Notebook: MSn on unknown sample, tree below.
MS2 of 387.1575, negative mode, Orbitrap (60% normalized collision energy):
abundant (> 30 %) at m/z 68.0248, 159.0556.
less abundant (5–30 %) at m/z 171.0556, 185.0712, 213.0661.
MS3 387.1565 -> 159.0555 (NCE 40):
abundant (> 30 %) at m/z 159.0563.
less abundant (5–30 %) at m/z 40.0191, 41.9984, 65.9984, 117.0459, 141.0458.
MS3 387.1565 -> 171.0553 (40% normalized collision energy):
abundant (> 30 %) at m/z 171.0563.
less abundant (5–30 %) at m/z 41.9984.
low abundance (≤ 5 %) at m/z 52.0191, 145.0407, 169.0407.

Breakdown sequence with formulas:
C21H19N6O2- -(C12H12N4O)-> C9H7N2O-
- Which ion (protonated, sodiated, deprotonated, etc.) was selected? [M-H]-
- Molecular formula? C21H20N6O2
- Deduced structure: O=C(CCCc1nc(=O)c2ccccc2[nH]1)Nc1ccc(Cn2cncn2)cc1
